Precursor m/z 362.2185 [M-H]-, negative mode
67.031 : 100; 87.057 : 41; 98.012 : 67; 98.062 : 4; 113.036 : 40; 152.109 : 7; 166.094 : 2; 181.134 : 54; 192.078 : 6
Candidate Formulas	C18H32ClF2N3 (+1.4 ppm), C18H37NO2S2 (-2.2 ppm), C18H29N5O3 (-3.5 ppm), C15H30FN5O4 (-6.6 ppm), C17H34ClN3O3 (-8.5 ppm); 18 CHNOPSFCl formulas within 10 ppm
Formula	C18H29N5O3
Fragments	181.134 C10H17N2O-, 87.057 C3H7N2O-, 67.031 C3H3N2-
Smiles	CC(C(=O)N(C)CC(=O)NC(CC(N)=O)C1CCCCC1)n1cccn1
Instrument	Bruker timsTOF Pro 2
Collision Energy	60 eV
Ccs	192.3
